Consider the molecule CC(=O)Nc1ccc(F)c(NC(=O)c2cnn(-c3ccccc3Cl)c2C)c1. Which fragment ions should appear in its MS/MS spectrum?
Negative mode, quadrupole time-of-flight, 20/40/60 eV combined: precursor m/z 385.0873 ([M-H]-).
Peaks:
m/e	height	annotation
125.0522	18	C6H6FN2-
126.0119	11
151.0307	8
167.0628	8	C8H8FN2O-
191.0385	18	C10H8ClN2-
193.0417	11	C9H6FN2O2-
329.1044	8	C19H13N4O2-
365.0822	100	C19H14ClN4O2-
385.0878	69	C19H15ClFN4O2-
CCS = 197.2
